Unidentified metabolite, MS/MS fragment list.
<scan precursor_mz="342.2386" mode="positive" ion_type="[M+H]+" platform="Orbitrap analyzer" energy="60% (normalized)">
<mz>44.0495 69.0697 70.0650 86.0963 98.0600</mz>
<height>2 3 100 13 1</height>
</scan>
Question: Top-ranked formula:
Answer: C17H31N3O4
Question: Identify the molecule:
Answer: diprotin A
Question: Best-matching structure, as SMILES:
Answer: C(C)C(C)C(NC(=O)C1CCCN1C(=O)C(N)C(C)CC)C(=O)O
Question: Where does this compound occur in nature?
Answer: Bacillus cereus
